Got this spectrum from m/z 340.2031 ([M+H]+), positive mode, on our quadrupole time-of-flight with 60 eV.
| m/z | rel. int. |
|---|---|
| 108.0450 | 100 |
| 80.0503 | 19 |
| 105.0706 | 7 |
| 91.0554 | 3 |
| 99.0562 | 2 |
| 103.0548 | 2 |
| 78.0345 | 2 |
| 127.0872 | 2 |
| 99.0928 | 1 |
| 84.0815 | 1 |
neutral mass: 339.1947
precursor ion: C20H26N3O2+
diagnostic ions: 91.0554 = benzyl/tropylium
formula: C20H25N3O2
groups: amide; benzene ring
smiles: Cn1cccc1C(=O)N1CCCN(C(=O)CCc2ccccc2)CC1
